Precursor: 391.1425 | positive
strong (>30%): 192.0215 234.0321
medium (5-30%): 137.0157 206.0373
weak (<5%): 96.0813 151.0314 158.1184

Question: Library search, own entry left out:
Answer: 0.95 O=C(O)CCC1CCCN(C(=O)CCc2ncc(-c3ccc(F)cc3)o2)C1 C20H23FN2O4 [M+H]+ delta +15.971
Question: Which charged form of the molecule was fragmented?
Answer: [M+H]+
Question: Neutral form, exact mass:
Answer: 390.1346
Question: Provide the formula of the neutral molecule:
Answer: C20H23ClN2O4
Question: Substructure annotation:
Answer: carboxylic acid; amide; benzene ring; piperidine; aryl chloride
Question: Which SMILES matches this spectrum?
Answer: O=C(O)CCC1CCCN(C(=O)CCc2ncc(-c3ccc(Cl)cc3)o2)C1
Question: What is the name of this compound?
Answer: 3-(1-{3-[5-(4-chlorophenyl)-1,3-oxazol-2-yl]propanoyl}piperidin-3-yl)propanoic acid
Question: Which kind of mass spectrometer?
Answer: Bruker timsTOF Pro 2
Question: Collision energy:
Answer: 40 eV
Question: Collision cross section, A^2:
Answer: 197.9
